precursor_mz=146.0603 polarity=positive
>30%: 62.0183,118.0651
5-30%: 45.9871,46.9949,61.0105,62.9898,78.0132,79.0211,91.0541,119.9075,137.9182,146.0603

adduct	[M+H]+
neutral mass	145.0528
candidate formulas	C9H7NO (+1.8 ppm)
formula	C9H7NO
instrument	Orbitrap ID-X
collision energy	NCE 30
